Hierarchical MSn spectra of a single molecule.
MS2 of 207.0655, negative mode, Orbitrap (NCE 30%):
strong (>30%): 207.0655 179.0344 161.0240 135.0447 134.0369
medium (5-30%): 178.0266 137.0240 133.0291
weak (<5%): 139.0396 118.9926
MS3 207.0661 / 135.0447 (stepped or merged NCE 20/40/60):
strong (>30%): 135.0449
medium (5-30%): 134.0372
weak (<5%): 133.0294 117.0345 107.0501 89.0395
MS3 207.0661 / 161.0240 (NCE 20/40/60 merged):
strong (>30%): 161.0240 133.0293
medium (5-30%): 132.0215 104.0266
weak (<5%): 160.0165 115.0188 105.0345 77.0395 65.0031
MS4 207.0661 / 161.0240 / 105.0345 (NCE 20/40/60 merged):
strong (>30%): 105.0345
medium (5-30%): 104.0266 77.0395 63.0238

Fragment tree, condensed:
C11H11O4-, minus C3H4O2 gives C8H7O2-
C11H11O4-, minus C2H6O gives C9H5O3-, minus C2O2 gives C7H5O-
Adduct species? [M-H]-. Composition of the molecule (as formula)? C11H12O4. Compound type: Phenylpropanoids and polyketides > Cinnamic acids and derivatives > Hydroxycinnamic acids and derivatives. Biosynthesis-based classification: Shikimates and Phenylpropanoids; Phenylpropanoids (C6-C3). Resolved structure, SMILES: CCOC(=O)C=Cc1ccc(O)c(O)c1. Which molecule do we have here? Ethyl caffeate. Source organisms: Solanum melongena, Vincetoxicum shaanxiense, Ligularia veitchiana, among others.
